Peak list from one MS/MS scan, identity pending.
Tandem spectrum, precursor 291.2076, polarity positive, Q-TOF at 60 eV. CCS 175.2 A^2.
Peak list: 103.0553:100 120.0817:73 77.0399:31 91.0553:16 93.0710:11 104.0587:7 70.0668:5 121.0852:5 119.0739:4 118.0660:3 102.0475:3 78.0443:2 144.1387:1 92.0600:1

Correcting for [M+H]+, the parent compound comes out at 291.2076 - 1.0073 = 290.2003 Da.
My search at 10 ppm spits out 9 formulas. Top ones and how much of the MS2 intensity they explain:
C10H26N8S +0.7 ppm, 4%
C17H26N2O2 +3.1 ppm, 83%
C10H23FN8O +8.4 ppm, 5%
C12H24F2N6 -9.4 ppm, 5%
Taking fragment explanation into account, C17H26N2O2 ranks highest (+3.1 ppm; RDBE 6).
Working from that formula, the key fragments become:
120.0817 C8H10N+, loss of C9H17NO2; phenylalanine immonium
119.0739 C8H9N+, loss of C9H18NO2
103.0553 C8H7+, loss of C9H20N2O2
93.0710 C7H9+, loss of C10H18N2O2
91.0553 C7H7+, loss of C10H20N2O2; benzyl/tropylium
77.0399 C6H5+, loss of C11H22N2O2; phenyl
70.0668 C4H8N+, loss of C13H19NO2; pyrrolinium (proline/pyrrolidine immonium)
Candidate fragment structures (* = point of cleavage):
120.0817 *C(N)Cc1ccccc1
119.0739 *C(N)Cc1ccccc1
103.0553 *C(*)Cc1ccccc1
93.0710 *Cc1ccccc1
Final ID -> CC(C)COC1CCN(C(=O)C(N)Cc2ccccc2)C1 | C17H26N2O2
Isomers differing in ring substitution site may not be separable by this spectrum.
